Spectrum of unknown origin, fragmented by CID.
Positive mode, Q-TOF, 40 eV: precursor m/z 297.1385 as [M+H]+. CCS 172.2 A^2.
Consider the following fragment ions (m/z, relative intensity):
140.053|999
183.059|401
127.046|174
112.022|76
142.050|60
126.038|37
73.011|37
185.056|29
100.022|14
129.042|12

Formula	C13H20N4O2S
Smiles	CCN1CN(C(=O)NCC(C)c2nc(C)cs2)CC1=O
Name	3-ethyl-N-[2-(4-methyl-1,3-thiazol-2-yl)propyl]-4-oxoimidazolidine-1-carboxamide
